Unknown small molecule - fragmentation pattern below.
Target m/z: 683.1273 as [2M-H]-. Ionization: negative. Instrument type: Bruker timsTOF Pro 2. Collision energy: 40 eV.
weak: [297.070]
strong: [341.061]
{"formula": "C17H14N2O4S", "name": "3-(6-methylquinoline-8-sulfonamido)benzoic acid", "smiles": "Cc1cc(S(=O)(=O)Nc2cccc(C(=O)O)c2)c2ncccc2c1"}
